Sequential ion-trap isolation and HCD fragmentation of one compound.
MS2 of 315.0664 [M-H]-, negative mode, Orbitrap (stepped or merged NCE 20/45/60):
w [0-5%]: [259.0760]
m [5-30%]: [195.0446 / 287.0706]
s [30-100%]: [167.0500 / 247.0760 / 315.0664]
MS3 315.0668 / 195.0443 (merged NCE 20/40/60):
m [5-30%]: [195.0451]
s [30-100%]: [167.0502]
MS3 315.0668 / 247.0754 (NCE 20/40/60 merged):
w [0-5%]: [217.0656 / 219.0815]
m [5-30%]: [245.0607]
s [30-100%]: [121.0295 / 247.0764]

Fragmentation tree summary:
C20H11O4-, minus C7H4O2 gives C13H7O2-
1. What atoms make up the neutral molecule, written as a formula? C20H12O4
2. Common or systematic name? Phenyl 3-oxo-3H-benzo[f]chromene-2-carboxylate
3. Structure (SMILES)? O=C(Oc1ccccc1)c1cc2c(ccc3ccccc32)oc1=O
